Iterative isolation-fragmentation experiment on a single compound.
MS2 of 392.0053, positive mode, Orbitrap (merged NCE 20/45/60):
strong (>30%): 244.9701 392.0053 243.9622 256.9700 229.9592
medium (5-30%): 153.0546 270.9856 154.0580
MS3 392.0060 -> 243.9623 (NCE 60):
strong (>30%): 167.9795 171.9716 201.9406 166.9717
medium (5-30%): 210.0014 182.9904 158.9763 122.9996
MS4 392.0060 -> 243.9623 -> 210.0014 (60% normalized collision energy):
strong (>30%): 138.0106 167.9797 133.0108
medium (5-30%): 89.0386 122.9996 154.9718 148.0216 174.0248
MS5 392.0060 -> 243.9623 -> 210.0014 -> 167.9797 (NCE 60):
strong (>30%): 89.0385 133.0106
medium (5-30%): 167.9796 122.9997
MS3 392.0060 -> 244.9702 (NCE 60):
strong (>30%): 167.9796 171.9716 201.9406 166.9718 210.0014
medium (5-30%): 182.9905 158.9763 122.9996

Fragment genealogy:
C14H16Cl2N3O2S2+ -(C5H9NO2S)-> C9H7Cl2N2S+
Adduct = [M+H]+
Formula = C14H15Cl2N3O2S2
Smiles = CS(=O)(=O)N1CCN(c2nc(-c3ccc(Cl)cc3Cl)cs2)CC1
